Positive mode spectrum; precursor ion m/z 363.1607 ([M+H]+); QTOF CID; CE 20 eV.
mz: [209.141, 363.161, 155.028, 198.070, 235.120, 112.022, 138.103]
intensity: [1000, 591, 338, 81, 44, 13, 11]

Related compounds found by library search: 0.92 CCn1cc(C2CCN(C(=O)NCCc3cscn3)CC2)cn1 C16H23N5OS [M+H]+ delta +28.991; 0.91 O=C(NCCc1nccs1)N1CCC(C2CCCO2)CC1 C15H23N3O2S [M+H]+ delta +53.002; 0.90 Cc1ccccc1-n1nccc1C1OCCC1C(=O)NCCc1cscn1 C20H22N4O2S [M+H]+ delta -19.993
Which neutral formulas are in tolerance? C16H22N6O2S (+2.6 ppm), C11H22F4N6OS (+6.2 ppm), C14H21F3N6S (+9.3 ppm); 82 CHNOPSFCl formulas within 10 ppm
Write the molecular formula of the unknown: C16H22N6O2S
What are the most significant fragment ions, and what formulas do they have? 209.141 C10H17N4O+; 198.070 C8H12N3OS+; 155.028 C6H7N2OS+
Translate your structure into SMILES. CN(C)c1nccc(C2CN(C(=O)NCCc3cscn3)CCO2)n1
